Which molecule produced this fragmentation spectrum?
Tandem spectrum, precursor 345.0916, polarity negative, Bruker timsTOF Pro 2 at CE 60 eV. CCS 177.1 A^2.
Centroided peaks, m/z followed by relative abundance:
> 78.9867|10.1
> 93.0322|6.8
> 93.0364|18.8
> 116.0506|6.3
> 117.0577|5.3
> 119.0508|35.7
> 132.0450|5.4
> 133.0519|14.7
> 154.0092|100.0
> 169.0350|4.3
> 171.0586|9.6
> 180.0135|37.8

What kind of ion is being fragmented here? [M-H]-
State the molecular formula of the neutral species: C17H18N2O4S
Resolved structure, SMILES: CS(=O)(=O)c1ccc(CNC(=O)NC2COc3ccccc32)cc1
Proper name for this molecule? 3-(2,3-dihydro-1-benzofuran-3-yl)-1-[(4-methanesulfonylphenyl)methyl]urea
